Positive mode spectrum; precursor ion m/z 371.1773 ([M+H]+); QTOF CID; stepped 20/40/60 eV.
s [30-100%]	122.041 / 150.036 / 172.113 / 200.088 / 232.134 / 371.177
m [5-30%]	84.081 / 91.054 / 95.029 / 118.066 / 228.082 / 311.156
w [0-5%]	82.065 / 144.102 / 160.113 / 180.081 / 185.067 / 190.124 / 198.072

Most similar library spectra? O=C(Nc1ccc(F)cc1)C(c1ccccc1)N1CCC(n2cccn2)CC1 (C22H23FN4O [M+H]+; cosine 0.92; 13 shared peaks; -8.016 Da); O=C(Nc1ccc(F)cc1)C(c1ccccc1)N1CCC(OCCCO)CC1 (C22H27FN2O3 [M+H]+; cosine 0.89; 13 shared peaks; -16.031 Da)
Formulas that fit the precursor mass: C12H25F2N6O3P (+1.7 ppm), C21H23FN2O3 (+2.0 ppm), C14H28F2N4OS2 (+7.5 ppm); 75 CHNOPSFCl formulas within 10 ppm
Deduce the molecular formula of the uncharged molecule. C21H23FN2O3
For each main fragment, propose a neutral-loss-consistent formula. 311.156 C19H20FN2O+, 200.088 C13H11FN+, 150.036 C8H5FNO+, 122.041 C7H5FN+, 91.054 C7H7+
NEUTRAL_LOSSES: C2H4O2 (acetic acid) to 311.156
Notable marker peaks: 91.054 = benzyl/tropylium, 84.081 = tetrahydropyridinium (piperidine type)
Resolved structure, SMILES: CC(=O)OC1CCN(C(C(=O)Nc2ccc(F)cc2)c2ccccc2)CC1
